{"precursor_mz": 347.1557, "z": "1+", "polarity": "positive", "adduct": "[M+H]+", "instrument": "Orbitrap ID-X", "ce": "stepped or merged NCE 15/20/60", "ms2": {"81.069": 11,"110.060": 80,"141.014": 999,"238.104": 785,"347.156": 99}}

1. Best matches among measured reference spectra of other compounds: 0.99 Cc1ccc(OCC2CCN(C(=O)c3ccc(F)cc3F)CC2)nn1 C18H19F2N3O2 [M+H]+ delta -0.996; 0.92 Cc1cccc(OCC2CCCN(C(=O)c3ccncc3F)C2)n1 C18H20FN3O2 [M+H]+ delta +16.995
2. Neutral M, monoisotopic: 346.1493
3. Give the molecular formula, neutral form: C19H20F2N2O2
4. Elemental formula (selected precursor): C19H21F2N2O2+
5. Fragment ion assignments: 238.104 C13H14F2NO+; 141.014 C7H3F2O+; 110.060 C6H8NO+
6. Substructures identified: amide, benzene ring, pyridine, piperidine, aryl fluoride
7. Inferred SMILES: Cc1cccnc1OCC1CCN(C(=O)c2c(F)cccc2F)CC1
